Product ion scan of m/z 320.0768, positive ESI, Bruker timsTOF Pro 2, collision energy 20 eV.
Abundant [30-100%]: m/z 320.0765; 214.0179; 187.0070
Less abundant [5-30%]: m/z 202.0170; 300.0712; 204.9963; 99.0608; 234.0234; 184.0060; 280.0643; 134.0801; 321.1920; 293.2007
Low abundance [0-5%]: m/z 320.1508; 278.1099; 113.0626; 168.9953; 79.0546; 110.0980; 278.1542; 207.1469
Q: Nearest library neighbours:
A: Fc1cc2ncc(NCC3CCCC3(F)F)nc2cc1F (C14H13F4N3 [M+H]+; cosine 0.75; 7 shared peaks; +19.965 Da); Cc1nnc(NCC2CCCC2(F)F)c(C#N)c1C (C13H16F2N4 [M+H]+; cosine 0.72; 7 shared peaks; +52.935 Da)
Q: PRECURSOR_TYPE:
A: [M+H-H2O]+
Q: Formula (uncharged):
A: C13H17F2NO5S
Q: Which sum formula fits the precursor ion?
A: C13H16F2NO4S+
Q: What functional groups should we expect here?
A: carboxylic acid; sulfonamide; furan
Q: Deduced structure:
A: Cc1oc(C)c(S(=O)(=O)NCC2CCCC2(F)F)c1C(=O)O
